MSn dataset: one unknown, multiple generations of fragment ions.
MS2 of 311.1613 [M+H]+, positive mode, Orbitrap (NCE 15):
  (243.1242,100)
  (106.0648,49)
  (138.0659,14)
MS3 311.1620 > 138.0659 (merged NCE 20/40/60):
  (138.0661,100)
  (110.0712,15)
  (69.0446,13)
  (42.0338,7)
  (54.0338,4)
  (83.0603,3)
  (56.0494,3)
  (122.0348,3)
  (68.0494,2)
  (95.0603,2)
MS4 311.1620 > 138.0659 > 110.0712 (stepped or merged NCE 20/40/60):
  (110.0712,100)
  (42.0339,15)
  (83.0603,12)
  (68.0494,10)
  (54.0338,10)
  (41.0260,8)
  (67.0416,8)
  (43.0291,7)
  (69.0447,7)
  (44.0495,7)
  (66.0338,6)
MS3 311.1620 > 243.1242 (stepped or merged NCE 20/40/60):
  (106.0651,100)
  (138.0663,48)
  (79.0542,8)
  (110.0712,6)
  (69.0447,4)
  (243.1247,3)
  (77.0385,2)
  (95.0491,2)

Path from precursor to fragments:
C16H19N6O+ -(C10H11N3)-> C6H8N3O+ -(CO)-> C5H8N3+
C16H19N6O+ -(C3H4N2)-> C13H15N4O+
{"formula": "C16H18N6O", "smiles": "Cc1cc(NC(=O)Nc2ccc(Cn3ccnc3)cc2)nn1C"}
